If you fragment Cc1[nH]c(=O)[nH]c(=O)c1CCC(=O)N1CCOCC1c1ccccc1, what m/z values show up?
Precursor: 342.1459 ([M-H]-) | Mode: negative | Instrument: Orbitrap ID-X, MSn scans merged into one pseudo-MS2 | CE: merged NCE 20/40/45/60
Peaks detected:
[41.998, 35]
[59.013, 18]
[117.034, 2]
[125.035, 18]
[132.081, 4]
[137.035, 3]
[342.146, 100]
